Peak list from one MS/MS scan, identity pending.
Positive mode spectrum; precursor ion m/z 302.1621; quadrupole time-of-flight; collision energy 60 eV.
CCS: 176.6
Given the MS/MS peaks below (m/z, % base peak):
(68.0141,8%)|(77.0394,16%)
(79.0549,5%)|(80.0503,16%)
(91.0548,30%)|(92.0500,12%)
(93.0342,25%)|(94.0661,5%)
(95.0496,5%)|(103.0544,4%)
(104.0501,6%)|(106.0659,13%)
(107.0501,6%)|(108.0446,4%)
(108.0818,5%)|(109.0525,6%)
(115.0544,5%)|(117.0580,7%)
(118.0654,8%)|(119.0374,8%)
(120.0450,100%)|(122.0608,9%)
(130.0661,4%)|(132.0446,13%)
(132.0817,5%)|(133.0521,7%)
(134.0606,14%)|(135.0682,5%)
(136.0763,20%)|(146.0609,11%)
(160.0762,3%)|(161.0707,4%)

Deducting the [M+H]+ adduct from the precursor gives 302.1621 - 1.0073 = 301.1548 Da.
10 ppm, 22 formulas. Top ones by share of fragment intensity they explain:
C12H20FN5O3 -0.6 ppm, 88%
C13H24N3O3P -2.3 ppm, 88%
C15H19N5O2 +3.2 ppm, 100%
C12H23N5O2S -8.0 ppm, 88%
Selected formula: C15H19N5O2 (error +3.2 ppm, RDBE 9).
Annotated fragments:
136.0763 C8H10NO+, loss of C7H10N4O
134.0606 C8H8NO+, loss of C7H12N4O
132.0446 C8H6NO+, loss of C7H14N4O
120.0450 C7H6NO+, loss of C8H14N4O
106.0659 C7H8N+, loss of C8H12N4O2
93.0342 C6H5O+, loss of C9H15N5O
92.0500 C6H6N+, loss of C9H14N4O2
80.0503 C5H6N+, loss of C10H14N4O2
77.0394 C6H5+, loss of C9H15N5O2; phenyl
These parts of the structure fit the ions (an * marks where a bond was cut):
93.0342 *c1ccccc1O
77.0394 *c1ccccc1*
Pretty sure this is 2-[4-(1-ethyl-1H-1,2,3-triazole-5-carbonyl)piperazin-1-yl]phenol, C15H19N5O2, SMILES CCn1nncc1C(=O)N1CCN(c2ccccc2O)CC1.
